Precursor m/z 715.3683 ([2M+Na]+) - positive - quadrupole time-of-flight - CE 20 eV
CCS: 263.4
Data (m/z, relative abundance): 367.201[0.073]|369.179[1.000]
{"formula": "C19H26N2O4"}
